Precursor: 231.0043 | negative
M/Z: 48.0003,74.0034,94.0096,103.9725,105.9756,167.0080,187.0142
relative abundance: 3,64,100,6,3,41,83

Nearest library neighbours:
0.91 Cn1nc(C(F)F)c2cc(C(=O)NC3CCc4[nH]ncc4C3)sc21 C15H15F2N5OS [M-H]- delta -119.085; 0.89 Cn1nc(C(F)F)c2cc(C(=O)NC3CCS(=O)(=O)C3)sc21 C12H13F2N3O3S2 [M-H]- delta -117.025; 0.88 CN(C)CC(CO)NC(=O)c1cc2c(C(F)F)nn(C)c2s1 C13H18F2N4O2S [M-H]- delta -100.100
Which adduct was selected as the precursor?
[M-H]-
Neutral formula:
C8H6F2N2O2S
Major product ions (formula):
187.0142 C7H5F2N2S-; 167.0080 C7H4FN2S-
What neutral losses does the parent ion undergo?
CO2 (carbon dioxide) to 187.0142
Which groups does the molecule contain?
carboxylic acid; thiophene; pyrazole
Propose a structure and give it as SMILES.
Cn1nc(C(F)F)c2cc(C(=O)O)sc21
Which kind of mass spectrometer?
Orbitrap ID-X, MSn scans merged into one pseudo-MS2
Which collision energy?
merged NCE 15/20/40/60
